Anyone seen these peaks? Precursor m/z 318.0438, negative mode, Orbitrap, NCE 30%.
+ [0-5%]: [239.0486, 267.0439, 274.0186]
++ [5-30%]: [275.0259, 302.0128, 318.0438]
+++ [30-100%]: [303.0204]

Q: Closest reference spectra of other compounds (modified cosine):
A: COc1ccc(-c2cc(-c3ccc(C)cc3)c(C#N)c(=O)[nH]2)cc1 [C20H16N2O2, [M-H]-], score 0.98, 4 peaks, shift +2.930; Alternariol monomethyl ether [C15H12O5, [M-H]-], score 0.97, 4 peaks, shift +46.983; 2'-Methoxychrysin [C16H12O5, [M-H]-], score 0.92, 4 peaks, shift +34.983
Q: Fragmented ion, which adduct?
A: [M-H]-
Q: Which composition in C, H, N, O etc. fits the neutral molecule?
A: C15H11ClFN3O2
Q: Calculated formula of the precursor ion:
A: C15H10ClFN3O2-
Q: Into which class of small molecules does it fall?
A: Diazanaphthalenes / Benzodiazines
Q: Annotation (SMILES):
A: COc1cc2ncnc(Nc3ccc(F)c(Cl)c3)c2cc1O
